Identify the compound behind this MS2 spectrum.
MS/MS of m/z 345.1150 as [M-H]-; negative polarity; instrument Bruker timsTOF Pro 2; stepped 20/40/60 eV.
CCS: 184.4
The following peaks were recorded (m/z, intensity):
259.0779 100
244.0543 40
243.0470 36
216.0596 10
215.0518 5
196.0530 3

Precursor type [M-H]-; M(neutral) = 345.1150 + 1.0073 = 346.1223 Da.
86 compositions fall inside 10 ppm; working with C19H19FO5 (+1.8 ppm; RDBE 10).
With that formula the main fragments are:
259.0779 C15H12FO3-, loss of C4H6O2
244.0543 C14H9FO3-, loss of C5H9O2
243.0470 C14H8FO3-, loss of C5H10O2
216.0596 C13H9FO2-, loss of C6H9O3
215.0518 C13H8FO2-, loss of C6H10O3
Rough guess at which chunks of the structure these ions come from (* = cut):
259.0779 *Oc1cc2c(cc1-c1ccc(F)c(OC)c1)CCO2
244.0543 *Oc1cc(-c2cc3c(cc2O*)OCC3)ccc1F
243.0470 *Oc1cc(-c2cc3c(cc2O*)OCC3)ccc1F
Candidate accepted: COc1cc(-c2cc3c(cc2OC(C)(C)C(=O)O)OCC3)ccc1F, C19H19FO5.
